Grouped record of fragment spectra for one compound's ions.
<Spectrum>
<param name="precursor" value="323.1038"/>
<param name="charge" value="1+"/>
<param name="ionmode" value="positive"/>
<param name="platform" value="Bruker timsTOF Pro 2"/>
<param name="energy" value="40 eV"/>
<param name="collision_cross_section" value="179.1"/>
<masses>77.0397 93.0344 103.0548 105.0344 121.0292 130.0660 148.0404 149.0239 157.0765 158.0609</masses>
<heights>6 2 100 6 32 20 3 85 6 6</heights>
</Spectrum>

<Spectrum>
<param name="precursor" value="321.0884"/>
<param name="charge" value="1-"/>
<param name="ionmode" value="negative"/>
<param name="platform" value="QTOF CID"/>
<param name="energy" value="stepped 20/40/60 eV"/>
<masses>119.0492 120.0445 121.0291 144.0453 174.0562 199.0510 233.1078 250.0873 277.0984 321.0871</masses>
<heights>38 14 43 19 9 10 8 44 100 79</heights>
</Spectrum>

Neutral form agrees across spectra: 322.0965 from 323.1038 as [M+H]+, 322.0957 from 321.0884 as [M-H]-.
{"formula": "C18H14N2O4", "fragments": "from the [M+H]+ precursor, 157.0765 C10H9N2+; 149.0239 C8H5O3+; 130.0660 C9H8N+; 121.0292 C7H5O2+; 105.0344 C7H5O+", "smiles": "C(=O)(O)c1cccc(C(=O)NCc2coc(-c3ccccc3)n2)c1"}
